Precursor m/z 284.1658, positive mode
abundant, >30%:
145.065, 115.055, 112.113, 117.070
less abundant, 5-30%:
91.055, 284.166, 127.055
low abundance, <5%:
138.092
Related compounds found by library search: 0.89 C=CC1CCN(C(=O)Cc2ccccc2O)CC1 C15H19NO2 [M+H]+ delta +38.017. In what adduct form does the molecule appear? [M+H-H2O]+. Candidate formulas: C10H25ClFN5O2 (+3.3 ppm), C18H23NO3 (+4.3 ppm), C16H25F2NS (+5.0 ppm), C11H20FN7O2 (+9.4 ppm); 17 CHNOPSFCl formulas within 10 ppm. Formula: C18H23NO3. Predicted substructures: amide, alcohol, benzene ring, furan. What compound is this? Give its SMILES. CC(C(=O)N(CC(C)(C)O)C1CC1)c1cc2ccccc2o1. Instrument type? Bruker timsTOF Pro 2. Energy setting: stepped 20/40/60 eV.
